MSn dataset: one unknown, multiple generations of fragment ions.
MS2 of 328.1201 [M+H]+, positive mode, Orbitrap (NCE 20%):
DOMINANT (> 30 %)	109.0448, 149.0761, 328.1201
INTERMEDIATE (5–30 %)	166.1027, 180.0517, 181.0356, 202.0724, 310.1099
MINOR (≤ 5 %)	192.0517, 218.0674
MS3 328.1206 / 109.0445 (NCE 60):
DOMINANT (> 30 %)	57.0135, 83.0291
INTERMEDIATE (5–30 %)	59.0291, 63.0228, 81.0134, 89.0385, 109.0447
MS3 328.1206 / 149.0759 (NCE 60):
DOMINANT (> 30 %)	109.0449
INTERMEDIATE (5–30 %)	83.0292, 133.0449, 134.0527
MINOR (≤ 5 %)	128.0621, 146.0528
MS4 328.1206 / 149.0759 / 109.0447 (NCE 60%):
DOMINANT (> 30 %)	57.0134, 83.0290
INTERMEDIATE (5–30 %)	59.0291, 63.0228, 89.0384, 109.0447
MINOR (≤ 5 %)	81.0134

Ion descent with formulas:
C16H15FN5O2+, minus C9H9N5O2 gives C7H6F+
C16H15FN5O2+, minus C6H5N5O2 gives C10H10F+, minus C3H4 gives C7H6F+
FORMULA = C16H14FN5O2
SMILES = O=C(c1[nH]nc2nc[nH]c(=O)c12)N(Cc1ccccc1F)C1CC1
